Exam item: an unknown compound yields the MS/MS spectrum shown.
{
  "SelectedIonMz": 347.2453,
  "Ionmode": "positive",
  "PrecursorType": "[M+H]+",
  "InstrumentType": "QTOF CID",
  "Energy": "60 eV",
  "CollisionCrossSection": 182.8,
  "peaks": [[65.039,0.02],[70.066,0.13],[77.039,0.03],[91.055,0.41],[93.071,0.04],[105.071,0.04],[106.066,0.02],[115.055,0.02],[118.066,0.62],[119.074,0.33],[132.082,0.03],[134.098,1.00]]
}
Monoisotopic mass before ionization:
346.2369
Empirical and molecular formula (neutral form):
C19H30N4O2
How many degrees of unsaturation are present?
7
What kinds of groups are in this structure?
amide; aniline nitrogen; urea; benzene ring; pyrrolidine
SMILES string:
c1ccc(N(C)C)c(CN(C)C(=O)C2CCCN2C(=O)NC(C)C)c1
